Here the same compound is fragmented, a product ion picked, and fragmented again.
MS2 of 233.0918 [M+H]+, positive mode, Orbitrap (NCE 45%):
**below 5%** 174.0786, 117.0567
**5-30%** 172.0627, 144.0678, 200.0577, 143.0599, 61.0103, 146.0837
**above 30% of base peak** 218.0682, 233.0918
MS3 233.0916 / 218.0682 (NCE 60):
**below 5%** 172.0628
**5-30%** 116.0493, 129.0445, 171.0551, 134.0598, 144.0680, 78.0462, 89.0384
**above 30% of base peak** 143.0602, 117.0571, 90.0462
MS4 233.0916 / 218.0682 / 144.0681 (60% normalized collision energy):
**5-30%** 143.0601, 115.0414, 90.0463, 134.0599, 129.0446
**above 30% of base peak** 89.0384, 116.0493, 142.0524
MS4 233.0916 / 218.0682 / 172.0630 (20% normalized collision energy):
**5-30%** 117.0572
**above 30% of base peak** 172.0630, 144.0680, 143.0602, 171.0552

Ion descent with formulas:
C12H13N2O3+, minus CH3 gives C11H10N2O3+, minus C2H2O3 gives C9H8N2+
C12H13N2O3+, minus CH3 gives C11H10N2O3+, minus CH2O2 gives C10H8N2O+
Q: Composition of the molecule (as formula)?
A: C12H12N2O3
Q: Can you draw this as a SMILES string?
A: O=C(O)c1ccc2c(c1)NC(=O)C1CCCN21
